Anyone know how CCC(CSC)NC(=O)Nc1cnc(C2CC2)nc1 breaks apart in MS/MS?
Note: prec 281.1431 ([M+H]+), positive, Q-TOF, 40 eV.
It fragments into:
- above 30% of base peak: 162.067,134.035
- 5-30%: 108.056,136.087,109.077,107.061
- below 5%: 106.041,81.045,79.030
Collision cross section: 172.9
